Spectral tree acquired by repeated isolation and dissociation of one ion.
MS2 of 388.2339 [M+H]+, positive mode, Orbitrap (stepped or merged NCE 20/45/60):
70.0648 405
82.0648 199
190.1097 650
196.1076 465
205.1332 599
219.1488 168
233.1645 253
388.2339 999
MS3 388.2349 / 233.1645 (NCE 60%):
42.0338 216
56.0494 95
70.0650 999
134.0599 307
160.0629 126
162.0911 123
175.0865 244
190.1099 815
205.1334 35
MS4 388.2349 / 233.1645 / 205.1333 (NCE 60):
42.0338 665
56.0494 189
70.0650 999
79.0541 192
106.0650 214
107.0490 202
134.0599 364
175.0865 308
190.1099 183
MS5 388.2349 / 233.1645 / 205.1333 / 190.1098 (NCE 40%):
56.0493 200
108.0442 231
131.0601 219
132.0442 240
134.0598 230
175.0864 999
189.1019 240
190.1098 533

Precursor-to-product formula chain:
C20H30N5O3+, minus C6H9N3O2 gives C14H21N2O+, minus C2H4 gives C12H17N2O+, minus CH3 gives C11H14N2O+
- Molecular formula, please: C20H29N5O3
- Translate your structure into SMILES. COc1ccccc1N1CCN(CCCNc2cc(=O)n(C)c(=O)n2C)CC1
- What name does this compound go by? urapidil
